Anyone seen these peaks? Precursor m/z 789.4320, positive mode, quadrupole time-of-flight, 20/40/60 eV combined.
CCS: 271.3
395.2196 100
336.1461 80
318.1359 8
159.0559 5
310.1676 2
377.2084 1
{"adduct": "[2M+H]+", "formula": "C21H26N6O2", "precursor_ion": "C42H53N12O4+", "fragments": "395.2196 C21H27N6O2+; 336.1461 C18H18N5O2+; 318.1359 C18H16N5O+", "smiles": "n1(C)cnc2cc(C(=O)NCC3CCn4ncc(C(=O)NC(C)C)c4C3)ccc21"}
